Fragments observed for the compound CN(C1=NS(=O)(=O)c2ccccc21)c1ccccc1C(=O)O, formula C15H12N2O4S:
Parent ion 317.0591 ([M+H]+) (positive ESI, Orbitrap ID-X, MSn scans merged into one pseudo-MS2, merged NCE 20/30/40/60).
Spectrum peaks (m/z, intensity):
m/z|rel_int|assignment
51.023|5|
77.038|7|C6H5+
91.054|3|C7H7+
95.049|5|C6H7O+
104.049|33|C7H6N+
105.033|6|C7H5O+
105.057|22|C7H7N+
116.049|3|C8H6N+
120.044|4|C7H6NO+
130.040|12|
132.044|23|C8H6NO+
133.052|8|C8H7NO+
166.065|2|
184.006|3|
192.068|4|C13H8N2+
206.084|3|C14H10N2+
220.063|4|C14H8N2O+
235.087|8|C15H11N2O+
299.049|100|C15H11N2O3S+
317.059|23|C15H13N2O4S+
